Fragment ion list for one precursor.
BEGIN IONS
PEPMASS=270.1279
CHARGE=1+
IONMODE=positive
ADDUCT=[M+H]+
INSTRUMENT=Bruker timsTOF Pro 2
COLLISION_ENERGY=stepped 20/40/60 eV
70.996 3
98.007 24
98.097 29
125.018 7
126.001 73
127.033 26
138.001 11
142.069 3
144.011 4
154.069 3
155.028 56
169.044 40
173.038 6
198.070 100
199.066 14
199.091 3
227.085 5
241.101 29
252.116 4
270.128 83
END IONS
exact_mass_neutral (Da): 269.1198
Which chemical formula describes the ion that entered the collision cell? C12H20N3O2S+
For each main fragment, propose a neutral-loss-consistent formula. 198.070 C8H12N3OS+; 155.028 C6H7N2OS+; 126.001 C5H4NOS+
Assign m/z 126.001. C5H4NOS+
What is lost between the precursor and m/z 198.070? C4H8O
State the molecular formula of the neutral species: C12H19N3O2S
Unsaturation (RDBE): 5
functional_groups: amide; primary amine; morpholine; thiazole
Candidate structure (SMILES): CC1(C)CN(C(=O)c2csc(CCN)n2)CCO1
